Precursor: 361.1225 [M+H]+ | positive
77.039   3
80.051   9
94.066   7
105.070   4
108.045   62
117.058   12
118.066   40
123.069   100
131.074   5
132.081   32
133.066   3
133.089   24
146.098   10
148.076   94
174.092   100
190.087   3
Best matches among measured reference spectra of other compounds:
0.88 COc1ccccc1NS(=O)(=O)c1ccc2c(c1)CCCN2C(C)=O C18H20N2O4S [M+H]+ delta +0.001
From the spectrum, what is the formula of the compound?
C18H20N2O4S
Assign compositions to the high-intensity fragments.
174.092 C11H12NO+; 148.076 C9H10NO+; 123.069 C7H9NO+; 118.066 C8H8N+; 108.045 C6H6NO+
Unsaturation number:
10
Enter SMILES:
COc1ccccc1NS(=O)(=O)c1ccc2c(c1)CC(C)N2C(C)=O
Instrument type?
Bruker timsTOF Pro 2
Collision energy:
40 eV
CCS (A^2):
187.4
